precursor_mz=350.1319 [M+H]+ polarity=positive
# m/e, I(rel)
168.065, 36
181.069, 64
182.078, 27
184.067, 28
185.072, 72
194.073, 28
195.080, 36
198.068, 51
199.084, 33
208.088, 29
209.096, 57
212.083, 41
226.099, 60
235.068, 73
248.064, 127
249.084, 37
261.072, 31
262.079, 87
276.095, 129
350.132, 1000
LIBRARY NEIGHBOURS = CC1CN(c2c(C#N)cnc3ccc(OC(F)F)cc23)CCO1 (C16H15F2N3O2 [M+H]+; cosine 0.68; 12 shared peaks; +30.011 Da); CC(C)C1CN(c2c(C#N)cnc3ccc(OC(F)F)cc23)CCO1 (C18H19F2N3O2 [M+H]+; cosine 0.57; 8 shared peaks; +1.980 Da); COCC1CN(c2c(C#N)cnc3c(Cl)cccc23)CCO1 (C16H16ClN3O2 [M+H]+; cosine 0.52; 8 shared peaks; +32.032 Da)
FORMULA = C17H17F2N3O3
SMILES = CC1CN(c2c(C#N)cnc3ccc(OC(F)F)cc23)CC(CO)O1
INSTRUMENT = Bruker timsTOF Pro 2
COLLISION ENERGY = stepped 20/40/60 eV
CCS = 176.0
